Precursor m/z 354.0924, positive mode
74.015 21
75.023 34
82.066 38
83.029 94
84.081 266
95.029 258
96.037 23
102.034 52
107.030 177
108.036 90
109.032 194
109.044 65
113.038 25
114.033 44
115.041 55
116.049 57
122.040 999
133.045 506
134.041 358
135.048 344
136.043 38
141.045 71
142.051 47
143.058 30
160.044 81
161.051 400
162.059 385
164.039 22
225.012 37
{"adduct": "[M+H]+", "formula": "C15H16FN3O4S", "precursor_ion": "C15H17FN3O4S+", "fragments": "161.051 C9H6FN2+, 141.045 C9H5N2+, 136.043 C4H10NO2S+, 109.044 C7H6F+, 95.029 C6H4F+, 84.081 C5H10N+, 82.066 C5H8N+, 75.023 C6H3+", "diagnostic_ions": "109.044 = fluorobenzyl; 84.081 = tetrahydropyridinium (piperidine type)", "smiles": "OC(=O)C1CCCCN1S(=O)(=O)c1cnn(-c2ccccc2F)c1", "instrument": "Bruker timsTOF Pro 2", "collision_energy": "60 eV", "ccs": "178.8"}
